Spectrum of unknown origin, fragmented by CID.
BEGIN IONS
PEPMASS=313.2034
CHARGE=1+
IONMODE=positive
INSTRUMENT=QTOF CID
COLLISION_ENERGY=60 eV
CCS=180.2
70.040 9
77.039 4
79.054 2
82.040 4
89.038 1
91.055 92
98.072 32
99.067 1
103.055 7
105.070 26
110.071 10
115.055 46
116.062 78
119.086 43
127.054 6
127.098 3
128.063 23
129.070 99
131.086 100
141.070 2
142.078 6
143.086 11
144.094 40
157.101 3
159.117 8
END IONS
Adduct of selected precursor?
[M+H]+
Neutral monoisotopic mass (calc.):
312.1950
Report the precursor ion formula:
C18H25N4O+
Interpreted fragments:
144.094 C11H12+, 131.086 C10H11+, 129.070 C10H9+, 119.086 C9H11+, 116.062 C9H8+, 115.055 C9H7+, 98.072 C4H8N3+, 91.055 C7H7+
Calculated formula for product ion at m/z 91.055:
C7H7+
Neutral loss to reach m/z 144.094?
C7H13N4O
What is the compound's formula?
C18H24N4O
From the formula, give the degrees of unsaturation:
9
Which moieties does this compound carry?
amide, benzene ring
What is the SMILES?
CCn1cnnc1CNC(=O)C1(c2cc(C)cc(C)c2)CCC1
